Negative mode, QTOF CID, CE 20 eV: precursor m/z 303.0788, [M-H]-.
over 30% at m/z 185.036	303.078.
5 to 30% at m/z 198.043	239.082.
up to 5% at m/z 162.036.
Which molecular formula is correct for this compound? C15H13FN2O4
Write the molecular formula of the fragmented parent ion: C15H12FN2O4-
Product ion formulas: 239.082 C14H11N2O2-, 198.043 C11H6N2O2-, 185.036 C10H5N2O2-
Which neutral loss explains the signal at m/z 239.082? CHFO2
Proposed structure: Fc1ccccc1-c1ocnc1C(=O)N1CCC(C(=O)O)C1
What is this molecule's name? 1-[5-(2-fluorophenyl)-1,3-oxazole-4-carbonyl]pyrrolidine-3-carboxylic acid
